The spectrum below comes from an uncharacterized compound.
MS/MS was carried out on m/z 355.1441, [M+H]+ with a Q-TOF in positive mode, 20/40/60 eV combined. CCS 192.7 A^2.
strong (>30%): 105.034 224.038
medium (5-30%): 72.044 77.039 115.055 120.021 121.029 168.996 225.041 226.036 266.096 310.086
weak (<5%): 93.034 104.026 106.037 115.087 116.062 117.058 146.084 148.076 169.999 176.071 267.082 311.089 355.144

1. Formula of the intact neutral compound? C15H22N4O4S
2. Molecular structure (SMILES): c1(S(=O)(=O)NCC=C)cccc(C(=O)NCCNC(=O)N(C)C)c1
3. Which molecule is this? N-{2-[(dimethylcarbamoyl)amino]ethyl}-3-[(prop-2-en-1-yl)sulfamoyl]benzamide
